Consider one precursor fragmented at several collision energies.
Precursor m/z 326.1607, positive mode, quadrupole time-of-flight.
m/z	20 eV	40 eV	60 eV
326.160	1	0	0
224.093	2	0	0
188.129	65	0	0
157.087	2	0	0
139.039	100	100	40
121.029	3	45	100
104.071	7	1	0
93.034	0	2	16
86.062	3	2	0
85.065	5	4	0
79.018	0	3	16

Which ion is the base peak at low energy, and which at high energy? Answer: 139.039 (C7H7O3+) and 121.029 (C7H5O2+), respectively.
Note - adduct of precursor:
[M+H]+
Molecular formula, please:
C16H23NO6
Identify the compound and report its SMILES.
c1(C)oc(CN(C)C(=O)CCOCC2CCCO2)cc1C(=O)O
Identify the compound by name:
2-methyl-5-({N-methyl-3-[(oxolan-2-yl)methoxy]propanamido}methyl)furan-3-carboxylic acid
